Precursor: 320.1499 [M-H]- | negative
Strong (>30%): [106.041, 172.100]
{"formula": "C17H23NO5", "fragments": "106.041 C7H6O-", "smiles": "COc1ccccc1CC(=O)N(CCC(=O)O)C1CCOCC1", "instrument": "Bruker timsTOF Pro 2", "collision_energy": "60 eV", "ccs": "199.6"}
